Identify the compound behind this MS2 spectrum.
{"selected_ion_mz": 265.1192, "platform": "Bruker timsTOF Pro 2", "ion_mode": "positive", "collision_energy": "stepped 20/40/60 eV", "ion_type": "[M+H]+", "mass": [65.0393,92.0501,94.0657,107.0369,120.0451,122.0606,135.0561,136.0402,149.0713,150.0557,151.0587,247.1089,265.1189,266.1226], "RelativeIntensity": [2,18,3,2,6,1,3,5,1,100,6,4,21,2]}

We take [M+H]+, so the intact neutral weighs 265.1192 - 1.0073 = 264.1119 Da.
The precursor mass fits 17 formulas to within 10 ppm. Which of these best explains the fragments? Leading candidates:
C13H16N2O4 +3.5 ppm, 94%
C11H13FN6O -5.9 ppm, 24%
C7H17N6O3P +7.4 ppm, 88%
Final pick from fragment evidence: C13H16N2O4, at +3.5 ppm, RDBE 7.
Proposed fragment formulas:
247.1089 C13H15N2O3+, loss of water (H2O)
150.0557 C8H8NO2+, loss of C5H9NO2
136.0402 C7H6NO2+, loss of C6H11NO2
120.0451 C7H6NO+, loss of C6H11NO3
94.0657 C6H8N+, loss of C7H9NO4
92.0501 C6H6N+, loss of C7H11NO4
The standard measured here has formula C13H16N2O4 and structure COc1nc(C)ccc1C(=O)NC1CC(C(=O)O)C1.
